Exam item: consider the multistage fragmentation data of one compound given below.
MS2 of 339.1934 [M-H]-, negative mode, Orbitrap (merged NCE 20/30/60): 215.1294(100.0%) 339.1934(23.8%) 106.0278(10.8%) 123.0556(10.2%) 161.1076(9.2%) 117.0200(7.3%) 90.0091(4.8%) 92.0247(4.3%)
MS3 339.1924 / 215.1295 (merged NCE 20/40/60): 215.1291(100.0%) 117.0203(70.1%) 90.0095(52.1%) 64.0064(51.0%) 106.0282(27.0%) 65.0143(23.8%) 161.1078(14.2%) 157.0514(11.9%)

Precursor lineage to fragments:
C18H23N6O-, minus C6H8N2O gives C12H15N4-
{"formula": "C18H24N6O", "smiles": "CCCC(CCC)C(=O)Nc1c(C#N)cnn1-c1nc(C)cc(C)n1", "name": "N-[1-(4,6-dimethylpyrimidin-2-yl)-4-cyanopyrazol-5-yl]-2-propylpentanamide"}
